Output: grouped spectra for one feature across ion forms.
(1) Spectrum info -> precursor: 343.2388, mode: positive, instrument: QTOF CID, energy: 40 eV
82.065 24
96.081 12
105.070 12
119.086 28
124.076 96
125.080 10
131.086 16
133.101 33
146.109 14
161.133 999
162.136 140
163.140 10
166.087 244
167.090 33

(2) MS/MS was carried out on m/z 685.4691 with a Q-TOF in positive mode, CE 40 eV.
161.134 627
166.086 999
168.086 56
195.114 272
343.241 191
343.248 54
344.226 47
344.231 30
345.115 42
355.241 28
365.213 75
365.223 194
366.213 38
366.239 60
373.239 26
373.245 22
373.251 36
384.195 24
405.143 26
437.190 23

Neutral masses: 342.2315 from 343.2388 as [M+H]+, 342.2309 from 685.4691 as [2M+H]+.
Formula: C21H30N2O2
Fragments: from the [2M+H]+ precursor, 195.114 C10H15N2O2+, 166.086 C9H12NO2+, 161.134 C12H17+
Name: 3-(3,5-dimethyl-1,2-oxazol-4-yl)-N-[(2,3,4,5,6-pentamethylphenyl)methyl]butanamide
Smiles: c1(C)c(C)c(C)c(CNC(=O)CC(C)c2c(C)noc2C)c(C)c1C
